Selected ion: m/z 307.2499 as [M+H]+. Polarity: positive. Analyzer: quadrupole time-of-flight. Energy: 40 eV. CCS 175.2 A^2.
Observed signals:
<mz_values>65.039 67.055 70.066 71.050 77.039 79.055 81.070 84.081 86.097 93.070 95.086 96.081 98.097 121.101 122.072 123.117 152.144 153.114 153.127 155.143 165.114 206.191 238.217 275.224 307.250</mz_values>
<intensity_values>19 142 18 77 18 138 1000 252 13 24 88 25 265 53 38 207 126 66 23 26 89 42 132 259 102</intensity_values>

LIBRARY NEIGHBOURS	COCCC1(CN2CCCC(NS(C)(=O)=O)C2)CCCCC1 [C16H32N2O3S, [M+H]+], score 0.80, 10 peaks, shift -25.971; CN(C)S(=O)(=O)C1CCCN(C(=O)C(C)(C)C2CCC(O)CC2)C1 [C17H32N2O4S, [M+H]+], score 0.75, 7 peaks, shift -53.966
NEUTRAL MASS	306.2420
FORMULA	C17H30N4O
FRAGMENTS	275.224 C16H27N4+; 98.097 C6H12N+; 81.070 C6H9+
SMILES	COCCC1(CN2CCC(n3cncn3)CC2)CCCCC1
